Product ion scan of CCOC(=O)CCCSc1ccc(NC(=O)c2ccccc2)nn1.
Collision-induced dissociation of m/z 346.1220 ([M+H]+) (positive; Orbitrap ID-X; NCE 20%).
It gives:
# above 30% of base peak
346.122,300.080,115.075,87.044
# 5-30%
232.054
# below 5%
69.033
